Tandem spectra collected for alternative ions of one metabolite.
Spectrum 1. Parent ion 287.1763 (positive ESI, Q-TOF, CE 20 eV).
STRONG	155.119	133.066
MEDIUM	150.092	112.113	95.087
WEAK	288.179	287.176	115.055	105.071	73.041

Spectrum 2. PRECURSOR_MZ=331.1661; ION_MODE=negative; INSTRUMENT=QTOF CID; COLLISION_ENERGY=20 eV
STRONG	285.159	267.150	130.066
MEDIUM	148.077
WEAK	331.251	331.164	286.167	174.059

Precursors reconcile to 286.1690 from 287.1763 as [M+H]+; 286.1679 from 331.1661 as [M+HCOO]-.
{"formula": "C17H22N2O2", "fragments": "from the [M+H]+ precursor, 155.119 C8H15N2O+; 150.092 C9H12NO+; 133.066 C9H9O+; 112.113 C7H14N+; 95.087 C7H11+", "smiles": "O=C(NCC1CC=CCC1)NC1c2ccccc2CC1O"}
